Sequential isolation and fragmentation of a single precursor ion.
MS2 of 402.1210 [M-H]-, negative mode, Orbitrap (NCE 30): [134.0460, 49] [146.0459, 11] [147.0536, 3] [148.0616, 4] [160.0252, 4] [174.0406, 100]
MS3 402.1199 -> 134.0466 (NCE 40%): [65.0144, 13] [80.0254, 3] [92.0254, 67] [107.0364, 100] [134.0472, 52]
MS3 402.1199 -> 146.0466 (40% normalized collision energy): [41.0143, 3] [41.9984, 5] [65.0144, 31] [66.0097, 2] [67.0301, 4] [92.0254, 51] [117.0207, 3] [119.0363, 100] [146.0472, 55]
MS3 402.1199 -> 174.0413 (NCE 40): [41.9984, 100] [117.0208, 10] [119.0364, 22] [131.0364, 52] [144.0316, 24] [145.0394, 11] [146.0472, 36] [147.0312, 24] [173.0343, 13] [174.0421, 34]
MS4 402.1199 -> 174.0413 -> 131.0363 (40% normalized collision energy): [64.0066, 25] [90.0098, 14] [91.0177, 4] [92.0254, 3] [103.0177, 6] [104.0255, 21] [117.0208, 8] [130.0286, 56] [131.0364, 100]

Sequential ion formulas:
C21H16N5O4- -(C16H12O4)-> C5H4N5-
C21H16N5O4- -(C15H12O4)-> C6H4N5-
C21H16N5O4- -(C14H12O3)-> C7H4N5O- -(CHNO)-> C6H3N4-
1. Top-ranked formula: C21H17N5O4
2. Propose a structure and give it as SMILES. O=C(O)Cn1cnc2c(NC(=O)OC(c3ccccc3)c3ccccc3)ncnc21
